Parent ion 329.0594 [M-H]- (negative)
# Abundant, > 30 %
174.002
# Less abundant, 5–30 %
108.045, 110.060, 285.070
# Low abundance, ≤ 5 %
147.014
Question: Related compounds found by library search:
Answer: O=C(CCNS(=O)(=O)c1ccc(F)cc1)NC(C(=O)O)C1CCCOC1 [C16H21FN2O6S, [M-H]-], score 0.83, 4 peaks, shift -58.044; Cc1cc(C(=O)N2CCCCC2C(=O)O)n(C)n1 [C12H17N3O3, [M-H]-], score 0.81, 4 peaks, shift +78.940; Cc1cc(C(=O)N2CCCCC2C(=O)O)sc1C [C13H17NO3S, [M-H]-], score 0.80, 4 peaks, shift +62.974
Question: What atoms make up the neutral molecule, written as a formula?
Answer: C16H14N2O4S
Question: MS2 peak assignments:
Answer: 285.070 C15H13N2O2S-, 174.002 C9H4NOS-, 110.060 C6H8NO-, 108.045 C6H6NO-
Question: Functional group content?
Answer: carboxylic acid, amide, nitrile, benzene ring, thiophene
Question: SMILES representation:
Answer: N#CC1(C(=O)Nc2ccc3sc(C(=O)O)cc3c2)CCOCC1
Question: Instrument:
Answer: Bruker timsTOF Pro 2
Question: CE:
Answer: 40 eV
Question: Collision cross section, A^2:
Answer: 181.4
